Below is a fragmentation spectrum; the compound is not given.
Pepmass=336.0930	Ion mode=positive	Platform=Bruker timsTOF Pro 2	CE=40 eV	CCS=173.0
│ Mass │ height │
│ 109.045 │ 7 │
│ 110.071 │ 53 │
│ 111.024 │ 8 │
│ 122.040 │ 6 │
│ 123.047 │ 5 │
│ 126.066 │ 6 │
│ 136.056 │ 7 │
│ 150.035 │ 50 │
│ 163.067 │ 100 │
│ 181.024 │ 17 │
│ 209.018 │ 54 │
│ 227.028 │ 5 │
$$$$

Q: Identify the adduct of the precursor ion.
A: [M+H]+
Q: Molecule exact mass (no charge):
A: 335.0852
Q: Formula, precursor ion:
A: C14H15FN5O2S+
Q: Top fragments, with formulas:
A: 209.018 C9H6FN2OS+, 181.024 C8H6FN2S+, 163.067 C9H8FN2+, 110.071 C5H8N3+, 109.045 C7H6F+
Q: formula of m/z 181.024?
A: C8H6FN2S+
Q: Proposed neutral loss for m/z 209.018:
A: C5H9N3O
Q: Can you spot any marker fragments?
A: 109.045 = fluorobenzyl
Q: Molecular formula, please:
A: C14H14FN5O2S
Q: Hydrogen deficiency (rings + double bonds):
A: 10
Q: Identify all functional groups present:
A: benzene ring, imidazole, aryl fluoride
Q: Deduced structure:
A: CCc1nc(CS(=O)(=O)c2nccn2-c2cccc(F)c2)n[nH]1
